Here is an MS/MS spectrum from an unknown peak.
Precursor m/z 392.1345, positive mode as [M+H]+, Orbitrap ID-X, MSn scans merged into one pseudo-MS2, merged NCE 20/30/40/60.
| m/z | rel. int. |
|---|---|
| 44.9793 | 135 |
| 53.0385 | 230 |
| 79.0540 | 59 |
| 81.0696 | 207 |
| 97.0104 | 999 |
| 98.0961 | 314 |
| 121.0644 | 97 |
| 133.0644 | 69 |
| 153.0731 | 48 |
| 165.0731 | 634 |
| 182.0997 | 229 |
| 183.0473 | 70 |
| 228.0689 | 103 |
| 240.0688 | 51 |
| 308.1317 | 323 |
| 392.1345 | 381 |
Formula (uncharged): C20H25NO3S2. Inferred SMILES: CS(=O)(=O)c1ccc(CCC(=O)NCC2(c3cccs3)CCCC2)cc1.
